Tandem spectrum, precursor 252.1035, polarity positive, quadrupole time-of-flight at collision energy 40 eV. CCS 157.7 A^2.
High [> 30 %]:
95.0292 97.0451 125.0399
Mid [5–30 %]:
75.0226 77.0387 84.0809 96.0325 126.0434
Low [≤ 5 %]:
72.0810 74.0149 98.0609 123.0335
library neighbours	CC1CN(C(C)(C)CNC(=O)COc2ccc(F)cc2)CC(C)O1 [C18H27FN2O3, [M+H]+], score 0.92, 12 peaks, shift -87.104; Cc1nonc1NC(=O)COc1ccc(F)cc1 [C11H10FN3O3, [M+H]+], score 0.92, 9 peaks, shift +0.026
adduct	[M+H-NH3]+
neutral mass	268.1223
candidate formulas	C13H17FN2O3 (+1.7 ppm), C12H22ClFO3 (-5.1 ppm), C7H18FN6O2P (+5.5 ppm); 20 CHNOPSFCl formulas within 10 ppm
formula	C13H17FN2O3
diagnostic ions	77.0387 = phenyl
groups	amide; benzene ring; aryl fluoride
smiles	CC(C)(CNC(=O)COc1cccc(F)c1)C(N)=O
